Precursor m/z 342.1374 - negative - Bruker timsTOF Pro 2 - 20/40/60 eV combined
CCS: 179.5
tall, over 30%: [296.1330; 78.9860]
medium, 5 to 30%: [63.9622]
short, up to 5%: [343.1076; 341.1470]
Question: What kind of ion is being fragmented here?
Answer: [M+HCOO]-
Question: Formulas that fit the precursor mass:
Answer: C9H24N5O2PS (+1.2 ppm), C15H23NO3S (-2.2 ppm), C10H18F3N5O2 (-6.9 ppm), C11H22F2N3O2P (-8.7 ppm); 23 CHNOPSFCl formulas within 10 ppm
Question: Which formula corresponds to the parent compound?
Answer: C15H23NO3S
Question: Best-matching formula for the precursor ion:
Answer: C16H24NO5S-
Question: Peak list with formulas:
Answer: 296.1330 C15H22NO3S-, 78.9860 CH3O2S-, 63.9622 O2S-
Question: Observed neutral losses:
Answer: CH2O2 (formic acid from the adduct) to 296.1330
Question: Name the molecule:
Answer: 3-methanesulfonyl-N-[1-(4-methylphenyl)butan-2-yl]propanamide
Question: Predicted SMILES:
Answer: CCC(Cc1ccc(C)cc1)NC(=O)CCS(C)(=O)=O
